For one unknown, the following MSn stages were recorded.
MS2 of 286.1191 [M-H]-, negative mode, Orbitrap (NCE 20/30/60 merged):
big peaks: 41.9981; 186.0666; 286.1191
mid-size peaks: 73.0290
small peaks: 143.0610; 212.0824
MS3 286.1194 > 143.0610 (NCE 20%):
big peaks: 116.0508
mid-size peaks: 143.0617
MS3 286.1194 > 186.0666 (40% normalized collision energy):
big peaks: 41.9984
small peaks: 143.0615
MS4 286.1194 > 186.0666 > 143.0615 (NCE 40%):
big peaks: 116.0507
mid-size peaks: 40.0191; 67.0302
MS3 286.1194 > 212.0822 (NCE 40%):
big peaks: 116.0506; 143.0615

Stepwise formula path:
C15H16N3O3- -(C6H9NO3)-> C9H7N2-
C15H16N3O3- -(C5H8O2)-> C10H8N3O- -(CHNO)-> C9H7N2-
C15H16N3O3- -(C3H6O2)-> C12H10N3O-
1. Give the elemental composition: C15H17N3O3
2. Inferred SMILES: CC(NC(=O)c1ccc(-n2cccn2)cc1)C(C)C(=O)O
3. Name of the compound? 2-methyl-3-{[4-(1H-pyrazol-1-yl)phenyl]formamido}butanoic acid
